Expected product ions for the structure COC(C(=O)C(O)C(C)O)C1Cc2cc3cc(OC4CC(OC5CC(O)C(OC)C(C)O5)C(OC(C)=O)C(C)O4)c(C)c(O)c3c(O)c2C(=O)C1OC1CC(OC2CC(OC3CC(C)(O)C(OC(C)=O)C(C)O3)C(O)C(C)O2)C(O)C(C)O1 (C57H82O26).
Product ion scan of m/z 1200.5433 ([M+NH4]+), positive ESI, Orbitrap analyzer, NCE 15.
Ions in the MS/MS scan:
95.049[0.100] = C6H7O+,109.065[0.409] = C7H9O+,113.060[0.114] = C6H9O2+,127.075[0.279] = C7H11O2+,169.086[0.249] = C9H13O3+
187.097[0.354] = C9H15O4+,359.113[1.000],421.150[0.519]
